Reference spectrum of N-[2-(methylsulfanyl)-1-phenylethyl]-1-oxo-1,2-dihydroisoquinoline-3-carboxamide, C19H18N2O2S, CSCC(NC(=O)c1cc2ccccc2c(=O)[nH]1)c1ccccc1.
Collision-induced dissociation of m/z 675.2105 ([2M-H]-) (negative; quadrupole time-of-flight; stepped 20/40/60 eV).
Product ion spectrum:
{"mass": [289.098,337.102,144.046,186.056,186.060],
 "height": [999,830,314,54,31]}
CCS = 250.9
